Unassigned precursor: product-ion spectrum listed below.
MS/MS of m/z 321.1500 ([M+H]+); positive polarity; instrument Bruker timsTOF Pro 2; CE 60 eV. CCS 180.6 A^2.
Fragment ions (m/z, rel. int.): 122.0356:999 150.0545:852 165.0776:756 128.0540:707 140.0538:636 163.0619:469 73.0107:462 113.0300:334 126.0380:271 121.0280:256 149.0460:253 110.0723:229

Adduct [M+H]+ -> M = 321.1500 - 1.0073 = 320.1427 Da
Even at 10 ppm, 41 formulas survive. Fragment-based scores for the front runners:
C11H21FN6O2S -1.1 ppm, 88%
C14H20N6OS +2.5 ppm, 100%
C12H25N4O2PS -2.7 ppm, 88%
C9H20F4N6S +6.5 ppm, 82%
Chosen: C14H20N6OS. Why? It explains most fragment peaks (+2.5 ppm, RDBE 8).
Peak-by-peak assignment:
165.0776 C7H9N4O+, loss of C7H12N2S
163.0619 C7H7N4O+, loss of C7H14N2S
150.0545 C6H6N4O+, loss of C8H15N2S
149.0460 C6H5N4O+, loss of C8H16N2S
140.0538 C7H10NS+, loss of C7H11N5O
128.0540 C6H10NS+, loss of C8H11N5O
126.0380 C6H8NS+, loss of C8H13N5O
122.0356 C5H4N3O+, loss of C9H17N3S
113.0300 C5H7NS+, loss of C9H14N5O
Fragment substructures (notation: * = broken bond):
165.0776 *C(=O)Nc1cnc(N(C)C)nc1
163.0619 *C(=O)Nc1cnc(N(C)C)nc1
140.0538 *CC(C)c1ncc(C)s1
128.0540 *C(C)c1ncc(C)s1
Result: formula C14H20N6OS, SMILES Cc1cnc(C(C)CNC(=O)Nc2cnc(N(C)C)nc2)s1
